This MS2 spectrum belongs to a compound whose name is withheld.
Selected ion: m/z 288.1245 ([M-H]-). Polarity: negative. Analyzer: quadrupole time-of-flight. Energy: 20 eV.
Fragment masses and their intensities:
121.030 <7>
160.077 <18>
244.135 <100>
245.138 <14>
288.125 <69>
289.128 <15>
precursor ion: C16H18NO4-
fragments: 244.135 C15H18NO2-, 160.077 C10H10NO-, 121.030 C7H5O2-
neutral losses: CO2 (carbon dioxide) to 244.135
formula: C16H19NO4
smiles: O=C(O)c1cccc(C(=O)N(CC2CCOC2)C2CC2)c1
